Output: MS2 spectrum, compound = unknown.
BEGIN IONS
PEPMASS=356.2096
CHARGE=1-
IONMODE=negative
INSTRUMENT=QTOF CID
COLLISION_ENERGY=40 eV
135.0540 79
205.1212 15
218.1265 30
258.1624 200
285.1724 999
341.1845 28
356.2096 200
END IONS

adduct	[M-H]-
formula	C19H27N5O2
smiles	CCc1nnc(C23CCCC2CN(C(=O)c2[nH]cnc2C(C)(C)C)C3)o1
